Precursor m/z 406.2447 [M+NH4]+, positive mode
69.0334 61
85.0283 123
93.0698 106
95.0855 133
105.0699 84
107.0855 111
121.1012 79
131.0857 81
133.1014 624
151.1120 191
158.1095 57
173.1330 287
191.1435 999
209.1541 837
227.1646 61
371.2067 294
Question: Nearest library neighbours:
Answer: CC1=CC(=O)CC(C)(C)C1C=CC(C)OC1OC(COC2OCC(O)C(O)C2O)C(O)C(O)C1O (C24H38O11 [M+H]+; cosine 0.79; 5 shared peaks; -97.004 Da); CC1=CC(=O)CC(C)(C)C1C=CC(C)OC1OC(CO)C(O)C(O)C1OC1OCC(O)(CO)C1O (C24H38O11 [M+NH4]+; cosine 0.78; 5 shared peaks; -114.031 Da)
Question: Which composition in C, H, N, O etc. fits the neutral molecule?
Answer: C19H32O8
Question: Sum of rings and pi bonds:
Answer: 4
Question: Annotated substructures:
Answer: ketone; alcohol; glycoside
Question: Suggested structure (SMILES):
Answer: CC(=O)CCC1=C(C)C(OC2OC(CO)C(O)C(O)C2O)C(O)CC1(C)C
Question: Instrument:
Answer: Orbitrap ID-X
Question: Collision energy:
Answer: NCE 15/20/60 merged
